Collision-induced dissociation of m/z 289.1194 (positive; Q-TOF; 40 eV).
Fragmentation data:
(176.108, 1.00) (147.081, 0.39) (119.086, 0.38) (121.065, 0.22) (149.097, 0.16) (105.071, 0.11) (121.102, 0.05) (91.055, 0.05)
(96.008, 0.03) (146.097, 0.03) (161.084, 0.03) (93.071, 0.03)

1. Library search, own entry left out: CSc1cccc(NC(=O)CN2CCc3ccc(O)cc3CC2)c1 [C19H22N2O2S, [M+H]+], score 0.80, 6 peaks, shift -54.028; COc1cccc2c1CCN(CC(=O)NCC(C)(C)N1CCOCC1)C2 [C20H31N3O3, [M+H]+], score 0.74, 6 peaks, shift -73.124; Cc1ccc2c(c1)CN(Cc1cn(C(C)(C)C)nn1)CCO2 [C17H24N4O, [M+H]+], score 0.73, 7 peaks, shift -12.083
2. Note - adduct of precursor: [M+H]+
3. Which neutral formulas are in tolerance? C8H13F5N6 (-0.2 ppm), C16H12N6 (-0.8 ppm), C15H16N2O4 (+3.9 ppm), C7H21ClN6O2S (-4.9 ppm); 37 CHNOPSFCl formulas within 10 ppm
4. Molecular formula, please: C15H16N2O4
5. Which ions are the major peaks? 176.108 C11H14NO+, 149.097 C10H13O+, 147.081 C10H11O+, 121.102 C9H13+, 121.065 C8H9O+, 119.086 C9H11+, 105.071 C8H9+, 91.055 C7H7+
6. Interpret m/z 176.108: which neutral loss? C4H3NO3
7. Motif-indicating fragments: 91.055 = benzyl/tropylium
8. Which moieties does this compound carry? carboxylic acid; tertiary amine; benzene ring
9. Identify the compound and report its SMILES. Cc1ccc2c(c1)CN(Cc1nc(C(=O)O)co1)CCO2
10. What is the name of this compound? 2-[(7-methyl-2,3,4,5-tetrahydro-1,4-benzoxazepin-4-yl)methyl]-1,3-oxazole-4-carboxylic acid
